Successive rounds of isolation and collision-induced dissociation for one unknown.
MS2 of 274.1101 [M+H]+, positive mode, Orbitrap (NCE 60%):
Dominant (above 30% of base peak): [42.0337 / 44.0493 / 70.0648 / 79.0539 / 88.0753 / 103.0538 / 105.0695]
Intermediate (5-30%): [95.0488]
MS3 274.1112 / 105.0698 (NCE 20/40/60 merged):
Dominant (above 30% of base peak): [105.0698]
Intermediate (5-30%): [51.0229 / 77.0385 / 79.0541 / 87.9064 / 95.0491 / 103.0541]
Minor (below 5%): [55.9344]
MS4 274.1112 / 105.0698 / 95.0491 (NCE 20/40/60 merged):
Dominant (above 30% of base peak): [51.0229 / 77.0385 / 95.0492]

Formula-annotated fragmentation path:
C12H20NO4S+, minus C4H11NO4S gives C8H9+
FORMULA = C12H19NO4S
NAME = N,N-bis(2-hydroxyethyl)-2,4-dimethylbenzenesulfonamide
SMILES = c1cc(C)cc(C)c1S(=O)(=O)N(CCO)CCO
